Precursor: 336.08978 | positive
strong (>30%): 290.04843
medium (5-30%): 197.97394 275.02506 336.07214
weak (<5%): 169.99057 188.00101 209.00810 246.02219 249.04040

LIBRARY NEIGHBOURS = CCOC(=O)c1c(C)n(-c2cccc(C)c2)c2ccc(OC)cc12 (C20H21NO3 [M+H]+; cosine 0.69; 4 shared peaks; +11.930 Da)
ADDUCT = [M+H]+
FORMULA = C16H17NO5S
FRAGMENTS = 290.04843 C14H12NO4S+; 275.02506 C13H9NO4S+; 169.99057 C6H4NO3S+
SMILES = CCOC(=O)c1nc(C)sc1C(=O)c1ccc(OC)c(OC)c1
NAME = Ethyl 5-(3,4-dimethoxybenzoyl)-2-methyl-1,3-thiazole-4-carboxylate
INSTRUMENT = Orbitrap ID-X
COLLISION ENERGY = NCE 30
